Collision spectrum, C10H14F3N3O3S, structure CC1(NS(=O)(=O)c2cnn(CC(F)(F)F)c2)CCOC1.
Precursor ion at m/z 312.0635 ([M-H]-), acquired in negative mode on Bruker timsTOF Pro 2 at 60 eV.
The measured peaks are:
strong (> 30 %): 68.9963 [CF3-], 88.0071, 109.0212 [C5H2FN2-] | medium (5–30 %): 77.9672 [NO2S-], 89.0144, 108.0127 [C2H6NO2S-], 129.0283, 149.0331 [C5H4F3N2-]
Collision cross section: 164.3
